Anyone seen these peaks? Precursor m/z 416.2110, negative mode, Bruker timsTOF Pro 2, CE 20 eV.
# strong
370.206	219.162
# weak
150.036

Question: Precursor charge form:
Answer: [M+HCOO]-
Question: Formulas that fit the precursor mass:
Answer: C20H26FN5O (+1.8 ppm), C14H28F3N5O3 (-4.4 ppm), C10H30N9O4P (-8.2 ppm), C22H29NO4 (+8.5 ppm), C12H27F2N7O4 (+9.5 ppm); 40 CHNOPSFCl formulas within 10 ppm
Question: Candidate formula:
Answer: C20H26FN5O
Question: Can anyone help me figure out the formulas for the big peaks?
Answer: 370.206 C20H25FN5O-
Question: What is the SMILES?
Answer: Cc1cc(N2CCN(C(=O)NCc3ccc(F)cc3)CC2)nc(C(C)C)n1
